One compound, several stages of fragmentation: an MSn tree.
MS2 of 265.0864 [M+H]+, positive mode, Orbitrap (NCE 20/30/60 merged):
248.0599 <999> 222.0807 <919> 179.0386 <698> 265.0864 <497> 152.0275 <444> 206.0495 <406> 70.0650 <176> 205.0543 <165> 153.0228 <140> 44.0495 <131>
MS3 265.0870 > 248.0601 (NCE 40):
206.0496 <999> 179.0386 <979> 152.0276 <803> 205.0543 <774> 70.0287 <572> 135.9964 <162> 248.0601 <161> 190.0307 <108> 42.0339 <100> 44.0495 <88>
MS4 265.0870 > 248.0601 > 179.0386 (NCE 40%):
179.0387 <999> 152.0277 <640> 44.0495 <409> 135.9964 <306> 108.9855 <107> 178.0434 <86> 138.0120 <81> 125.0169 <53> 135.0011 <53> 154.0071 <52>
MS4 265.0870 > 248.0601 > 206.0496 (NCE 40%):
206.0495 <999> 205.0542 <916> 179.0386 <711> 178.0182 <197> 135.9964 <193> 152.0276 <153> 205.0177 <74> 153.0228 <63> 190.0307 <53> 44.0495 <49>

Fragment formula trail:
C10H13N6OS+ -(H3N)-> C10H10N5OS+ -(C3H3NO)-> C7H7N4S+
C10H13N6OS+ -(H3N)-> C10H10N5OS+ -(C2H2O)-> C8H8N5S+
1. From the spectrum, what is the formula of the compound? C10H12N6OS
2. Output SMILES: c12ncsc1ncnc2N1CCN(C(N)=O)CC1
